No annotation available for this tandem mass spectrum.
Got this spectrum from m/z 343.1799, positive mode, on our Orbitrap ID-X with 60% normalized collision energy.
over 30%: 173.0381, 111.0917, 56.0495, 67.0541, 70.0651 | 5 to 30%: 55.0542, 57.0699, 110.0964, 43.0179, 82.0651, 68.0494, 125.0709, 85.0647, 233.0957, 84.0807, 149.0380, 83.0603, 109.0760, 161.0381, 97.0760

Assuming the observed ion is [M+H]+, M is 343.1799 - 1.0073 = 342.1726 Da.
Of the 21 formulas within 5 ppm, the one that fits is C15H26N4O3S (+0.2 ppm, RDBE 5).
Product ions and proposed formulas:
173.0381 C6H9N2O2S+, loss of C9H18N2O
111.0917 C6H11N2+, loss of C9H16N2O3S
110.0964 C7H12N+, loss of C8H15N3O3S
70.0651 C4H8N+, loss of C11H19N3O3S; pyrrolinium (proline/pyrrolidine immonium)
67.0541 C5H7+, loss of C10H20N4O3S
57.0699 C4H9+, loss of C11H18N4O3S; butyl cation
56.0495 C3H6N+, loss of C12H21N3O3S
55.0542 C4H7+, loss of C11H20N4O3S
43.0179 C2H3O+, loss of C13H24N4O2S
All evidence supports C15H26N4O3S with the connectivity Cc1nn(C)c(C)c1S(=O)(=O)NC1CCN(C2CCOCC2)C1.
